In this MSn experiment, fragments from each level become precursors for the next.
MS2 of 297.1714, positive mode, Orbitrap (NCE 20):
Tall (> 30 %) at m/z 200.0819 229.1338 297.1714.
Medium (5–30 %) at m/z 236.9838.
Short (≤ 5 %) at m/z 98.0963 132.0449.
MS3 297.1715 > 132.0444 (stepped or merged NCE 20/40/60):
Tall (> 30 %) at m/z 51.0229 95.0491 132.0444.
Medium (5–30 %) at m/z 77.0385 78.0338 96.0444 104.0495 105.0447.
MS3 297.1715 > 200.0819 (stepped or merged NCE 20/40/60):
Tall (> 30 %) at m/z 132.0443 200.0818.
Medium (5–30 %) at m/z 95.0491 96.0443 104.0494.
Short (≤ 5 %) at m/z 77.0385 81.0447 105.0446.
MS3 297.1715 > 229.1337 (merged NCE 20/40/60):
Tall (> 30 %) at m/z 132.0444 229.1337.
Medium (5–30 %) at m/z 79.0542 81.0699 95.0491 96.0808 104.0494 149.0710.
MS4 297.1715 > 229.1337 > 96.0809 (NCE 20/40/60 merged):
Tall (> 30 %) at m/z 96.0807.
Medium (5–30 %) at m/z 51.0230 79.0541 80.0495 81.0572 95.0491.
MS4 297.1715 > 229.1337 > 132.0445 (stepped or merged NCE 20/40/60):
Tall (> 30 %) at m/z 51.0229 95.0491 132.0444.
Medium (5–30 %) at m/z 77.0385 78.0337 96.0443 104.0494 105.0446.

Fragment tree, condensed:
C17H21N4O+ -(C9H15N3)-> C8H6NO+
C17H21N4O+ -(C6H11N)-> C11H10N3O+
C17H21N4O+ -(C3H4N2)-> C14H17N2O+ -(C8H7NO)-> C6H10N+
C17H21N4O+ -(C3H4N2)-> C14H17N2O+ -(C6H11N)-> C8H6NO+
Question: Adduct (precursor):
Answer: [M+H]+
Question: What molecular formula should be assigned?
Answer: C17H20N4O
Question: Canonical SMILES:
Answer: O=C(Nc1cccc(Cn2ccnc2)c1)N1C2CCC1CC2
